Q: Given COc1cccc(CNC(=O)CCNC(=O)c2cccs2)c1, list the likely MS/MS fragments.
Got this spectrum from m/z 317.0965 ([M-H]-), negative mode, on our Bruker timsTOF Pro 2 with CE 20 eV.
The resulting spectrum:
abundant (above 30% of base peak):
174.039, 233.092 [C12H13N2O3-], 273.087, 317.099 [C16H17N2O3S-]
less abundant (5-30%):
176.034, 272.092, 273.093
low abundance (below 5%):
142.083, 251.095, 270.043
Ion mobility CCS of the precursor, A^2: 182.5
